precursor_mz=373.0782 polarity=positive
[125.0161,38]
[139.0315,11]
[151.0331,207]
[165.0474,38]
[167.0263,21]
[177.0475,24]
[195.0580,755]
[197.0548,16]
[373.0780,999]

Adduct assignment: [M+H]+
Enter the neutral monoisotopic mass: 372.0699
Possible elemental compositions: C19H17ClN2O2S (+2.7 ppm), C12H16F3N2O6P (+3.0 ppm), C11H21ClN4O4S2 (+4.4 ppm), C20H18ClO3P (+7.3 ppm), C14H11F3N4O5 (+7.4 ppm); 166 CHNOPSFCl formulas within 10 ppm
What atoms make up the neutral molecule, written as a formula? C19H17ClN2O2S
Groups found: amide; benzene ring; thiazole; aryl chloride
Known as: N-(1,3-benzothiazol-2-yl)-4-(4-chlorophenyl)oxane-4-carboxamide
Structure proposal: O=C(Nc1nc2ccccc2s1)C1(c2ccc(Cl)cc2)CCOCC1
MS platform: Bruker timsTOF Pro 2
CE: 20 eV
CCS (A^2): 188.7
